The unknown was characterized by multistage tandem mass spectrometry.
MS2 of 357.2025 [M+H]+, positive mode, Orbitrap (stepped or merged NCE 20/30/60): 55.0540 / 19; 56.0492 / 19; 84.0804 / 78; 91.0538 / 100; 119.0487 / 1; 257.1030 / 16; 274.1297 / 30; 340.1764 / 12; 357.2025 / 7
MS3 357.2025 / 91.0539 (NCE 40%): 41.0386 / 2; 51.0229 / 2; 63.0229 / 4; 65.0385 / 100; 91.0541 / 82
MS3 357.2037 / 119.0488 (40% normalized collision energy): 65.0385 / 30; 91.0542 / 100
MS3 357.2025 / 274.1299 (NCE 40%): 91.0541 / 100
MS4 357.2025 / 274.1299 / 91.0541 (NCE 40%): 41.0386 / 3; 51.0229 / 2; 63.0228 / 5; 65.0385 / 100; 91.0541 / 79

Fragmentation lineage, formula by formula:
C18H25N6O2+, minus C11H18N6O2 gives C7H7+
C18H25N6O2+, minus C10H18N6O gives C8H7O+
C18H25N6O2+, minus C5H9N gives C13H16N5O2+, minus C6H9N5O2 gives C7H7+
Formula	C18H24N6O2
Smiles	NC(=O)CCN(Cc1ccccc1)C(=O)c1cn(C2CCNCC2)nn1
